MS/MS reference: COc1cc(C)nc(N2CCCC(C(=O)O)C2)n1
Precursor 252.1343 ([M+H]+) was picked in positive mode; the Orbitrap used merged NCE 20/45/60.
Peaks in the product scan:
(67.0541 7%) "C5H7+",(84.0442 7%) "C4H6NO+",(95.0603 8%) "C5H7N2+",(123.0552 24%) "C6H7N2O+",(141.0657 20%),(152.0816 21%) "C7H10N3O+",(166.0974 12%) "C8H12N3O+",(178.0974 36%) "C9H12N3O+",(206.1287 77%) "C11H16N3O+",(216.1132 5%) "C12H14N3O+",(234.1239 16%) "C12H16N3O2+",(252.1345 100%) "C12H18N3O3+"
